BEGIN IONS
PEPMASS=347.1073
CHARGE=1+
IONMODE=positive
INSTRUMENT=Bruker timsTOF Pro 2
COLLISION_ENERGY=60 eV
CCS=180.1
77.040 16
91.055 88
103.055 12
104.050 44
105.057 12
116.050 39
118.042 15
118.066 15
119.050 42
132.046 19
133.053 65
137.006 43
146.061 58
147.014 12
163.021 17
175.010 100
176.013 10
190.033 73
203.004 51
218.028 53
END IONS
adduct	[M+H]+
neutral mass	346.0987
fragments	218.028 C11H8NO2S+; 203.004 C10H5NO2S+; 190.033 C10H8NOS+; 175.010 C9H5NOS+; 91.055 C7H7+
formula	C17H18N2O4S
rdbe	10
smiles	COc1ccccc1-c1nc(C(=O)N2CCC(C)(C(=O)O)C2)cs1
